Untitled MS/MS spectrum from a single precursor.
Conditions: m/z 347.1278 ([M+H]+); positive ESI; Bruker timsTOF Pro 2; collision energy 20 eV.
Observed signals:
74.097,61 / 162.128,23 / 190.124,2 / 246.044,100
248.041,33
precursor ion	C17H20ClN4O2+
formula	C17H19ClN4O2
smiles	CCN(CC)C(=O)C(NC(=O)c1ncncc1Cl)c1ccccc1
name	2-[(5-chloropyrimidin-4-yl)formamido]-N,N-diethyl-2-phenylacetamide
